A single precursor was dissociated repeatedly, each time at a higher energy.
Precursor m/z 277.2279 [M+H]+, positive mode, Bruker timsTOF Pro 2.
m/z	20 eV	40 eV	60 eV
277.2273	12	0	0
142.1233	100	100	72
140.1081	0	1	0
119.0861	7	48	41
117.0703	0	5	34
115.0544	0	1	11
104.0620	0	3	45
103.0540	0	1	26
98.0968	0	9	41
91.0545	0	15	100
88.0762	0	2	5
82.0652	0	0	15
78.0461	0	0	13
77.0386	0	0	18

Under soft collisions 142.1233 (C8H16NO+) leads; under hard collisions 91.0545 (C7H7+) leads.
Assigned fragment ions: 142.1233 C8H16NO+, 119.0861 C9H11+, 117.0703 C9H9+, 115.0544 C9H7+, 104.0620 C8H8+, 103.0540 C8H7+, 98.0968 C6H12N+, 91.0545 C7H7+. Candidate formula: C17H28N2O. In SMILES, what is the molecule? C1CC(CNCc2ccc(CC)cc2)CCN1CCO.
